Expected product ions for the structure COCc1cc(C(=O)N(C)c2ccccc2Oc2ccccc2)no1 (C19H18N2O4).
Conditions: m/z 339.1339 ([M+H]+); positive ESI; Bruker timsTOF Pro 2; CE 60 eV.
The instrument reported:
145.076	100
77.039	39	C6H5+
91.054	33	C7H7+
122.060	31	C7H8NO+
94.065	27	C6H8N+
183.068	25	C12H9NO+
198.091	21	C13H12NO+
128.057	20	C5H8N2O2+
174.053	18
140.035	16	C6H6NO3+
104.050	15	C7H6N+
129.070	15
92.051	14	C6H6N+
201.066	14	C11H9N2O2+
157.076	14	C10H9N2+
173.071	14	C10H9N2O+
CCS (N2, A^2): 174.7
